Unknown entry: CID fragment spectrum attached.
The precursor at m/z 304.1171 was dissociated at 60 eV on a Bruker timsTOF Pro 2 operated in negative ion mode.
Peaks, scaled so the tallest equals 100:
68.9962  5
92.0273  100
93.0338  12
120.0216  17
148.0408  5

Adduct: [M-H]-
Formula: C14H18F3NO3
Smiles: CC(C)(C)Oc1ccc(C(=O)NCC(O)C(F)(F)F)cc1
